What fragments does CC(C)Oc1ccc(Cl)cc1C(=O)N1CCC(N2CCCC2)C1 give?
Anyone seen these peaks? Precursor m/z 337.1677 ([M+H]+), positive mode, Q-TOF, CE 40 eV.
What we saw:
**tall** 113.108, 141.139, 154.990
**medium** 179.027, 224.048, 267.091
**short** 124.113, 126.995
